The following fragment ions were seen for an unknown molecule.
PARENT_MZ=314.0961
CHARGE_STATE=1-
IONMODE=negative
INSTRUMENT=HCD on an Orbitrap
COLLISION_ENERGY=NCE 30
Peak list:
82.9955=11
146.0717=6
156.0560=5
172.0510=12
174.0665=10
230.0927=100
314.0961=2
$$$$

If [M-H]- is correct, the neutral compound is 314.0961 + 1.0073 = 315.1034 Da.
Exam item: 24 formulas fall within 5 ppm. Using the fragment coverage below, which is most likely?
C11H18ClN7S +0.3 ppm, 100%
C8H21N5O4S2 -0.4 ppm, 96%
C9H14FN9OS +2.4 ppm, 100%
C16H17N3O2S -2.4 ppm, 100%
C8H19ClFN7OS -3.4 ppm, 96%
Coverage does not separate C16H17N3O2S from C11H18ClN7S; the formula is C16H17N3O2S (-2.4 ppm, RDBE 10).
Taking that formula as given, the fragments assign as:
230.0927 C12H12N3O2-, loss of C4H4S
174.0665 C9H8N3O-, loss of C7H8OS
172.0510 C9H6N3O-, loss of C7H10OS
156.0560 C9H6N3-, loss of C7H10O2S
146.0717 C8H8N3-, loss of C8H8O2S
82.9955 C4H3S-, loss of C12H13N3O2
Annotation: O=C(Cn1c(NCCCO)nc2ccccc21)c1cccs1, C16H17N3O2S
